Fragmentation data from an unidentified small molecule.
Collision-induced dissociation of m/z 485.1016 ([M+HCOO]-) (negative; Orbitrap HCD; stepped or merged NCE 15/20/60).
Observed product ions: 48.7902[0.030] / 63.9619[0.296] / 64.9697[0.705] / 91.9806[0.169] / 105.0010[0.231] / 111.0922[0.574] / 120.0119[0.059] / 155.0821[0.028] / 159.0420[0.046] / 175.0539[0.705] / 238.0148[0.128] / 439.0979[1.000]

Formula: C17H23F3N2O4S2
Smiles: O=S(=O)(Cc1ccc(C(F)(F)F)cc1)NCC1CCN(S(=O)(=O)C2CC2)CC1
